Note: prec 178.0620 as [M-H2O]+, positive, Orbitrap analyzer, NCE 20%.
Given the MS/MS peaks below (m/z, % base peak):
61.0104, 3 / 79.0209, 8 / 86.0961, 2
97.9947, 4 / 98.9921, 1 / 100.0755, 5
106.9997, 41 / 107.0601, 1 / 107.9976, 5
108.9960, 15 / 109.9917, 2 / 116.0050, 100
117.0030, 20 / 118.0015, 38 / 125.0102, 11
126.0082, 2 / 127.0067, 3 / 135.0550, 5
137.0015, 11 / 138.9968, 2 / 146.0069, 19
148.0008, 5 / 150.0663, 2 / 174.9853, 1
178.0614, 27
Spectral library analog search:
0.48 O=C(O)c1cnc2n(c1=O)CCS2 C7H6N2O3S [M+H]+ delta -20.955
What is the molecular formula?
C10H12O4
Functional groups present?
ketone; phenol; methoxy; benzene ring
Name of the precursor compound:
Acetosyringone
Enter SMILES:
COc1cc(C(C)=O)cc(OC)c1O
